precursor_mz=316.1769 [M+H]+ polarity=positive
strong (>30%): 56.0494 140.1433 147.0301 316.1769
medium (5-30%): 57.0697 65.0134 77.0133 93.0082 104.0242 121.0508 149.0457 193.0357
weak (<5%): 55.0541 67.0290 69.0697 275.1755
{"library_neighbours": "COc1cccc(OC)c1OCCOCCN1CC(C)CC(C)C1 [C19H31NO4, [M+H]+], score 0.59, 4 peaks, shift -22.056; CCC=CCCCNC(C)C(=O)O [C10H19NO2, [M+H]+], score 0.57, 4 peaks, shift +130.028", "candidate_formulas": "C16H21N5O2 (+0.3 ppm), C11H24F3N5S (-2.6 ppm), C11H22ClN9 (+3.0 ppm), C13H22FN5O3 (-3.3 ppm), C14H26N3O3P (-4.9 ppm); 12 CHNOPSFCl formulas within 5 ppm", "formula": "C16H21N5O2", "smiles": "CC(C)(C)C1CCN(C(=O)c2nc3cncnc3[nH]c2=O)CC1", "instrument": "Orbitrap ID-X, MSn scans merged into one pseudo-MS2", "collision_energy": "NCE 20/40/45/60 merged"}
